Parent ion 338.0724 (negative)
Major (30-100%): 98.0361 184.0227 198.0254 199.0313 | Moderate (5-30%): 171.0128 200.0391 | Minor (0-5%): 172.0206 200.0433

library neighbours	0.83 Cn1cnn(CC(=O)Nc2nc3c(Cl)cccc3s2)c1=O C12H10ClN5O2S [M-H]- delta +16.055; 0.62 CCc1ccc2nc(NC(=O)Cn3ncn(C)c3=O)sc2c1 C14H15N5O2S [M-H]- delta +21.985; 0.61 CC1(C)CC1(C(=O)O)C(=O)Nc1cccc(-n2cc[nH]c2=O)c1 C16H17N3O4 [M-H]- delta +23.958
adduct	[M-H]-
candidate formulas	C11H16F3N5S2 (-0.7 ppm), C10H19Cl2N7S (-0.9 ppm), C16H13N5O2S (+2.0 ppm), C15H17NO6S (+6.0 ppm), C15H18Cl2F3N (+8.4 ppm); 93 CHNOPSFCl formulas within 10 ppm
formula	C16H13N5O2S
fragments	198.0254 C11H6N2S-, 184.0227 C11H6NS-, 98.0361 C3H4N3O-
smiles	Cn1cnn(CC(=O)Nc2nc3c(ccc4ccccc43)s2)c1=O
name	2-(4-methyl-5-oxo-4,5-dihydro-1H-1,2,4-triazol-1-yl)-N-{naphtho[1,2-d][1,3]thiazol-2-yl}acetamide
instrument	Bruker timsTOF Pro 2
collision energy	60 eV
ccs	181.1
